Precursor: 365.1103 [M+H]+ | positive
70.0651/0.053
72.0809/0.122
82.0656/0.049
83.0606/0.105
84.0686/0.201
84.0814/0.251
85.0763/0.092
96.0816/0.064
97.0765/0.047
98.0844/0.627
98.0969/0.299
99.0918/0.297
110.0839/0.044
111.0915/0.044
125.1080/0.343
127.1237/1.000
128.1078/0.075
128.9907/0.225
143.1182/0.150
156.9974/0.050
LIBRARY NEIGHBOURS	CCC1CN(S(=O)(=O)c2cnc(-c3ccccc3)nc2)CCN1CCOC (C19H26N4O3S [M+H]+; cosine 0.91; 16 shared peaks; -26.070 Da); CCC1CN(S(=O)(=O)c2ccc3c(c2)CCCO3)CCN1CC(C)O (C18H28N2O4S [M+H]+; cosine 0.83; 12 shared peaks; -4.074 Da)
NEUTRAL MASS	364.1024
FORMULA	C15H22ClFN2O3S
SMILES	CCC1CN(S(=O)(=O)c2cc(F)ccc2Cl)CCN1CC(C)O
INSTRUMENT	Bruker timsTOF Pro 2
COLLISION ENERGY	60 eV
CCS	179.9
